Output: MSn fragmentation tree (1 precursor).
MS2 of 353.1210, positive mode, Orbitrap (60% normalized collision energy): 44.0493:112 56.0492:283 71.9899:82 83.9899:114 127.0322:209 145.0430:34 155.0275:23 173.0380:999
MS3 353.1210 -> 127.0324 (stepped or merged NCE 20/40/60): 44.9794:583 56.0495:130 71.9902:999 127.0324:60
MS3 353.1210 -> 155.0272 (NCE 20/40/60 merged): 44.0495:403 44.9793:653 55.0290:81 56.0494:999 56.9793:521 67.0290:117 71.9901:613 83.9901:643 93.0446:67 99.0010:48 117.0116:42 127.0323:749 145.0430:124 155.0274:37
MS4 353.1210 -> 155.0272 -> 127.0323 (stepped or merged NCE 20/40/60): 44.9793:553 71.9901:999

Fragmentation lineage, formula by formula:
C14H21N6OS2+ -(C9H14N4OS)-> C5H7N2S+
C14H21N6OS2+ -(C8H14N4S)-> C6H7N2OS+ -(CO)-> C5H7N2S+
ADDUCT: [M+H]+
FORMULA: C14H20N6OS2
SMILES: CCNc1nc(C(=O)N2CCN(c3nc(CC)ns3)CC2)cs1
